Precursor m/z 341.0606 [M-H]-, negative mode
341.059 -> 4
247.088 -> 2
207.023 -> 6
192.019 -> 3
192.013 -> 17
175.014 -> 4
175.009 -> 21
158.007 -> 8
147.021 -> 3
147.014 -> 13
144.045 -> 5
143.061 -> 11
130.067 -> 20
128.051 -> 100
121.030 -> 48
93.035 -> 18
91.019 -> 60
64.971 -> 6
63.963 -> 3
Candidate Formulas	C17H14N2O4S (+1.3 ppm), C10H9ClF2N10 (+3.1 ppm), C12H21Cl2N2O3P (+3.5 ppm), C10H11FN8O3S (+5.8 ppm); 109 CHNOPSFCl formulas within 10 ppm
Formula	C17H14N2O4S
Fragments	128.051 C9H6N-; 121.030 C7H5O2-; 91.019 C6H3O-
Groups	sulfonamide, benzene ring, pyridine
Smiles	O=S(=O)(NCc1cccc2c1OCO2)c1cnc2ccccc2c1
Instrument	Bruker timsTOF Pro 2
Collision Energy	40 eV
Ccs	177.5
